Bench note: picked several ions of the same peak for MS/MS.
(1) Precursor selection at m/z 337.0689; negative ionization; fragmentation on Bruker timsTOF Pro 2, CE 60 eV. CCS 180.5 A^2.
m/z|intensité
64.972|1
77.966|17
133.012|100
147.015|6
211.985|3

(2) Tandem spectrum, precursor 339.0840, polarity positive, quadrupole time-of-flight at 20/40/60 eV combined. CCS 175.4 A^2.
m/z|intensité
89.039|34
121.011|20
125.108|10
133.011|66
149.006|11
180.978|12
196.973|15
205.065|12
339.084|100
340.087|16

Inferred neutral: 338.0762 from 337.0689 as [M-H]-; 338.0767 from 339.0840 as [M+H]+
1. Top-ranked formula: C15H18N2O3S2
2. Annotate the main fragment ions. from the [M+H]+ precursor, 196.973 C8H5O2S2+; 180.978 C8H5OS2+; 133.011 C8H5S+; 125.108 C7H13N2+
3. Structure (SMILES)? c12ccccc1sc(S(=O)(=O)NCC1CCN(C)C(=O)C1)c2
